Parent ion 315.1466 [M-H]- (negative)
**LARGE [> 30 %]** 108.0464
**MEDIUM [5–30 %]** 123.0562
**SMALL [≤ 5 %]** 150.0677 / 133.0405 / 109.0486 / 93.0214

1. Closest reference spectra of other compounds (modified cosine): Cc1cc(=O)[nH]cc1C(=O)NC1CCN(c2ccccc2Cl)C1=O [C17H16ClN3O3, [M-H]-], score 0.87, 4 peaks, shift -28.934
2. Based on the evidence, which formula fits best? C16H20N4O3
3. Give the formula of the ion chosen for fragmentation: C16H19N4O3-
4. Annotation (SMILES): CCc1n[nH]c(=O)c(CNC(=O)c2cc(C)cc(O)n2)c1CC
5. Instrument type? Bruker timsTOF Pro 2
6. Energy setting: 60 eV
7. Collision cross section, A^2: 182.3
